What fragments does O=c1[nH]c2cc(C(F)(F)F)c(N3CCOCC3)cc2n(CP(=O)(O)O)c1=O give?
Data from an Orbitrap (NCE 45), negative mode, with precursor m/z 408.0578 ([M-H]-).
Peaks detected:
62.9639 999 O2P-
314.0752 181 C13H11F3N3O3-
362.0513 111 C13H12F3N3O4P-
286.0804 94 C12H11F3N3O2-
390.0463 94 C14H12F3N3O5P-
78.9588 41 O3P-
92.9745 38 CH2O3P-
